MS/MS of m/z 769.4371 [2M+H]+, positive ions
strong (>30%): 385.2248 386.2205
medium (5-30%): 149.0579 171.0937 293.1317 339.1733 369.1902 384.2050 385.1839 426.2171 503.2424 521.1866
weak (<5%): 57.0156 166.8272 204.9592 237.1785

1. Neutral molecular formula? C21H28N4O3
2. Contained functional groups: amide; benzene ring; piperidine; pyrazole
3. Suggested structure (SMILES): CCCn1cc(C(=O)NC2CCN(C(=O)c3ccc(OCC)cc3)CC2)cn1
4. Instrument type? Bruker timsTOF Pro 2
5. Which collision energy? stepped 20/40/60 eV
6. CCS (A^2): 278.2
